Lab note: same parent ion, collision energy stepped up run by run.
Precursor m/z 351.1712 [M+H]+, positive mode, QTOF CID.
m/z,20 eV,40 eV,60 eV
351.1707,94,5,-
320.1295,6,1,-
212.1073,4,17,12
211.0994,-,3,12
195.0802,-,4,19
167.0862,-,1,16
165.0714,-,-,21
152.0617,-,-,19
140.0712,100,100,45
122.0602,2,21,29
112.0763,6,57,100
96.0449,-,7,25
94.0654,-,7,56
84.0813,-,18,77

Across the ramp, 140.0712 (C7H10NO2+) is the base peak at the low end and 112.0763 (C6H10NO+) at the high end.
- Which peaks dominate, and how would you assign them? 212.1073 C14H14NO+, 211.0994 C14H13NO+, 195.0802 C14H11O+, 167.0862 C13H11+, 165.0714 C13H9+, 152.0617 C12H8+, 140.0712 C7H10NO2+, 122.0602 C7H8NO+
- Candidate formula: C21H22N2O3
- Translate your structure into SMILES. CN1CCC(C(=O)Nc2cccc(-c3ccc4c(c3)CCO4)c2)CC1=O
